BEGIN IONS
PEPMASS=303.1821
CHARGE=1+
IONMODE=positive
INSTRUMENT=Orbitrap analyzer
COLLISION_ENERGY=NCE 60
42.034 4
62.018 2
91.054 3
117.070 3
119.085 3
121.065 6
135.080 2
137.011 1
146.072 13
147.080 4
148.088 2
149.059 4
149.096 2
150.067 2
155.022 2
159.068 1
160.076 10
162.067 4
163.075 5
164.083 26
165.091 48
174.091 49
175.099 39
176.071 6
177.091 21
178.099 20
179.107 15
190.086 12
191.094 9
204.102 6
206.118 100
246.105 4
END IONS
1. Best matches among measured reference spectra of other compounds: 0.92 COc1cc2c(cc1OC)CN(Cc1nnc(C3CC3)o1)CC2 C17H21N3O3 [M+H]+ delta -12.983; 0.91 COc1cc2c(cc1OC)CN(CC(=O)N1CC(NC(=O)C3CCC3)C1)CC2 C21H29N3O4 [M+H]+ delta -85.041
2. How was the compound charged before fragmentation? [M+H]+
3. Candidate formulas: C9H22N10S (-0.5 ppm), C11H25F3N4S (-1.3 ppm), C16H22N4O2 (+1.8 ppm), C14H27N2O3P (-3.7 ppm), C11H23ClN8 (+4.6 ppm); 10 CHNOPSFCl formulas within 5 ppm
4. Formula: C16H22N4O2
5. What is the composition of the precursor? C16H23N4O2+
6. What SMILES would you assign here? COc1cc2c(cc1OC)CN(Cc1nnc(C)n1C)CC2
